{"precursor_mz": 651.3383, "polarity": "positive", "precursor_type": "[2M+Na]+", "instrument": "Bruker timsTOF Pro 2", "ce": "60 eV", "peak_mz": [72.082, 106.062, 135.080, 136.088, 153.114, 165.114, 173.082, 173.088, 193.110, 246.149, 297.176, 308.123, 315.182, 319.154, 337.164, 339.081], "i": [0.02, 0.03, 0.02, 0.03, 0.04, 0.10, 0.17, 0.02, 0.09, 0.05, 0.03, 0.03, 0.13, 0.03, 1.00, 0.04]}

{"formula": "C17H22N4O2", "fragments": "337.164 C17H22N4NaO2+; 246.149 C15H20NO2+; 193.110 C9H13N4O+; 173.082 C9H9N4+; 165.114 C8H13N4+", "rdbe": "9", "smiles": "CCc1ccccc1OCC(=O)N1CCCCC1c1nc[nH]n1"}
